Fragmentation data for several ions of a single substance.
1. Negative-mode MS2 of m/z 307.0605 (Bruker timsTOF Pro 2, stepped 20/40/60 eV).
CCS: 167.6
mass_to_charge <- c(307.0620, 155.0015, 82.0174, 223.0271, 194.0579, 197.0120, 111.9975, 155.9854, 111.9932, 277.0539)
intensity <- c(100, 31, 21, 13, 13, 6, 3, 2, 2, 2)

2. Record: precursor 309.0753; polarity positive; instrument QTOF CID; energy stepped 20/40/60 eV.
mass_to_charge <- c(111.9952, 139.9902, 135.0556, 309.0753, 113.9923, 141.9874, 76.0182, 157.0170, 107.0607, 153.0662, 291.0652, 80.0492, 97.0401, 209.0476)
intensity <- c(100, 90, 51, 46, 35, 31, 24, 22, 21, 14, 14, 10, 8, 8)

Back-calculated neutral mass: 308.0678 from 307.0605 as [M-H]-, 308.0680 from 309.0753 as [M+H]+.
Which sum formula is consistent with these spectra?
C13H13ClN4O3
Fragment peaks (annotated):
from the [M-H]- precursor, 223.0271 C10H8ClN2O2-, 197.0120 C8H6ClN2O2-, 194.0579 C8H8N3O3-, 155.0015 C6H4ClN2O-
Predicted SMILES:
N(C(=O)c1cncc(Cl)c1)C1COCC1Oc1cn[nH]c1
